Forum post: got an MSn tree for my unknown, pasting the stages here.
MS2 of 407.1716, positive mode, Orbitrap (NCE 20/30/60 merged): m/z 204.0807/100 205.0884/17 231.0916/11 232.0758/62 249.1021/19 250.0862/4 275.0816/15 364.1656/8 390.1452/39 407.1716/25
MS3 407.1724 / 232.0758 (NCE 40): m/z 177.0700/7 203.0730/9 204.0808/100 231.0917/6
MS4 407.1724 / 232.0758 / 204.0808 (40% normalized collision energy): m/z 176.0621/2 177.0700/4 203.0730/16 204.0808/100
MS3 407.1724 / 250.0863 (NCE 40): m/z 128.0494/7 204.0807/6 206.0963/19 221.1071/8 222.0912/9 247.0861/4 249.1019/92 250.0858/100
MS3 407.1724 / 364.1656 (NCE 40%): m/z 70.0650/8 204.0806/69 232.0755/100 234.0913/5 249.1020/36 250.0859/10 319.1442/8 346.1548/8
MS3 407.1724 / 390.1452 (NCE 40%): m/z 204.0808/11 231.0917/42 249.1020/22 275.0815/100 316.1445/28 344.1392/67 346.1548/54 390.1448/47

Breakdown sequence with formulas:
C22H23N4O4+, minus C6H13N3O3 gives C16H10NO+, minus CO gives C15H10N+
C22H23N4O4+, minus CHNO gives C21H22N3O3+
C22H23N4O4+, minus H3N gives C22H20N3O4+
- Precursor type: [M+H]+
- Molecular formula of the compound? C22H22N4O4
- Which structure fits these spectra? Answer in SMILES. NC(=O)NCCCC(NC(=O)c1cc(-c2ccccc2)nc2ccccc12)C(=O)O
- What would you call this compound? EiM08-12208
